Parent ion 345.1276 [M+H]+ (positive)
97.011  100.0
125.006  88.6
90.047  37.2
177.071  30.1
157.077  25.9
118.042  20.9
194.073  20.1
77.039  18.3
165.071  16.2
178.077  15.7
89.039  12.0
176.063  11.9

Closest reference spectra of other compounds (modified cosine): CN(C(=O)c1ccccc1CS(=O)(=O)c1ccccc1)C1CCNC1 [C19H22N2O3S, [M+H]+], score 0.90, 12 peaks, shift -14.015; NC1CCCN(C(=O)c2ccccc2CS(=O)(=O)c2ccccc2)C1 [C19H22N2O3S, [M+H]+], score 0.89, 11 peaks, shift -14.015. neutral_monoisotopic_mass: 344.1195. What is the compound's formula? C18H20N2O3S. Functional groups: amide; sulfone; primary amine; benzene ring; pyrrolidine. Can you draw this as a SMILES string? NC1CCN(C(=O)c2ccccc2CS(=O)(=O)c2ccccc2)C1. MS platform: Bruker timsTOF Pro 2. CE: 60 eV. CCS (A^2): 175.7.
